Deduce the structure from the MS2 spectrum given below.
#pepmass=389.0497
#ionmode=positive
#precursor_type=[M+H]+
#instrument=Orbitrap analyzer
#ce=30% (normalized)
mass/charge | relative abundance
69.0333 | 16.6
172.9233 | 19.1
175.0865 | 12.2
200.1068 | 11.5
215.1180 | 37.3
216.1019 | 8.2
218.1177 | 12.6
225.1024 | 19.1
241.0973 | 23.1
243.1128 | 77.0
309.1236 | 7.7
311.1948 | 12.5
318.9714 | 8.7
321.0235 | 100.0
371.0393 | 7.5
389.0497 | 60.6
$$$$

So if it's [M+H]+, the molecule itself is 389.0497 - 1.0073 = 388.0424 Da.
Allowing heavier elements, C18H17BrN2O3 fits at +0.4 ppm (RDBE 11).
Interpreting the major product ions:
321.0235 C14H14BrN2O2+, loss of C4H4O
243.1128 C14H15N2O2+, loss of C4H3BrO
241.0973 C14H13N2O2+, loss of C4H5BrO
225.1024 C14H13N2O+, loss of C4H5BrO2
215.1180 C13H15N2O+, loss of C5H3BrO2
172.9233 C5H2BrO2+, loss of C13H16N2O
69.0333 C4H5O+, loss of C14H13BrN2O2
Q: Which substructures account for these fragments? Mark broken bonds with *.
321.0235 *N1CCCc2ccc(NC(=O)c3ccc(Br)o3)cc21
243.1128 *C(=O)Nc1ccc2c(c1)N(C(=O)C1CC1)CCC2
241.0973 *C(=O)Nc1ccc2c(c1)N(C(=O)C1CC1)CCC2
215.1180 *Nc1ccc2c(c1)N(C(=O)C1CC1)CCC2
So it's O=C(Nc1ccc2c(c1)N(C(=O)C1CC1)CCC2)c1ccc(Br)o1, which fits C18H17BrN2O3.
